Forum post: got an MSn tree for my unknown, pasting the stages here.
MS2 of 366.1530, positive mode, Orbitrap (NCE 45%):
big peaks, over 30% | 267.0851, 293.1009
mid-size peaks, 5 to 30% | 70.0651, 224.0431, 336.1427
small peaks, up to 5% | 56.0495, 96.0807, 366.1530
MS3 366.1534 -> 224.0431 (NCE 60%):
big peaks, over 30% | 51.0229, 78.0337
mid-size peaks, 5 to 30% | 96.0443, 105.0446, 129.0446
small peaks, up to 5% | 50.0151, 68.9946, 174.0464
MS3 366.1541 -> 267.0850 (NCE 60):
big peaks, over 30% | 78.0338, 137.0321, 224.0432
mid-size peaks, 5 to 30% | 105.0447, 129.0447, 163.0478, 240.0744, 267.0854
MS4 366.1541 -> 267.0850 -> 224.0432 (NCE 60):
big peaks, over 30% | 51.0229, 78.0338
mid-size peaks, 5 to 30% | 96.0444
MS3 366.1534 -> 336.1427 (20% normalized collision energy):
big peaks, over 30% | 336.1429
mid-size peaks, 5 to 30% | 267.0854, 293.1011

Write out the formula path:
C17H19F3N5O+ -(C7H14N2O)-> C10H5F3N3+
C17H19F3N5O+ -(C5H9NO)-> C12H10F3N4+ -(C2H5N)-> C10H5F3N3+
C17H19F3N5O+ -(CH2O)-> C16H17F3N5+
adduct	[M+H]+
formula	C17H18F3N5O
smiles	FC(F)(F)c1cc(N2CCN(C3COC3)CC2)nc(-c2cccnc2)n1
